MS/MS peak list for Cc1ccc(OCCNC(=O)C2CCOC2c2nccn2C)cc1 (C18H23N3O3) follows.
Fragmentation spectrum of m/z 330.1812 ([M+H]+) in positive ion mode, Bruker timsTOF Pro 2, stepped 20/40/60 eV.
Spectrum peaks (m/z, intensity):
83.061 62
91.055 55
107.060 160
111.056 90
120.068 78
121.076 105
122.084 183
123.092 224
133.075 108
135.090 266
153.103 665
179.082 525
330.182 999
CCS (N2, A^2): 180.3
